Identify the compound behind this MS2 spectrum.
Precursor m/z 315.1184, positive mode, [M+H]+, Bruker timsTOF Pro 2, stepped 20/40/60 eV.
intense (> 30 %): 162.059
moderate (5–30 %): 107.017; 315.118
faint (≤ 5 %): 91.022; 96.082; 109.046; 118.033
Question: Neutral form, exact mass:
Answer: 314.1100
Question: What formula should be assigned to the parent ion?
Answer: C14H20FN2O3S+
Question: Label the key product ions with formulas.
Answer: 162.059 C6H12NO2S+; 109.046 C7H6F+; 107.017 C3H7O2S+
Question: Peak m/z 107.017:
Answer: C3H7O2S+
Question: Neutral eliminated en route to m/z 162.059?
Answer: C8H8FNO
Question: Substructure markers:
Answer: 109.046 = fluorobenzyl
Question: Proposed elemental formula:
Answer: C14H19FN2O3S
Question: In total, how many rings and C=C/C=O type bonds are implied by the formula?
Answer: 6
Question: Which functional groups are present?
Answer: amide, sulfone, tertiary amine, benzene ring, aryl fluoride
Question: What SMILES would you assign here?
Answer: O=C(CN1CCCS(=O)(=O)CC1)NCc1ccccc1F
